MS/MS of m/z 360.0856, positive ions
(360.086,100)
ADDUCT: [M+Na]+
FORMULA: C17H12FN5O2
PRECURSOR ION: C17H12FN5NaO2+
INSTRUMENT: Orbitrap ID-X
COLLISION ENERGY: merged NCE 20/30/60
